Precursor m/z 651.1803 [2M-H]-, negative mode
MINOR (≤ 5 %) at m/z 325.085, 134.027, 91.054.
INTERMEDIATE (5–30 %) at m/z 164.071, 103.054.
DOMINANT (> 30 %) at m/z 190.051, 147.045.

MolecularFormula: C14H18N2O5S
Formula, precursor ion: C28H35N4O10S2-
Predicted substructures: carboxylic acid, sulfone, urea, benzene ring
Putative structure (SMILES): O=C(O)C(Cc1ccccc1)NC(=O)N1CCS(=O)(=O)CC1
Proper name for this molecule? (2S)-2-[(1,1-dioxo-1lambda6-thiomorpholine-4-carbonyl)amino]-3-phenylpropanoic acid
Instrument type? Bruker timsTOF Pro 2
Which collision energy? 60 eV
Collision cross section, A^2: 253.2
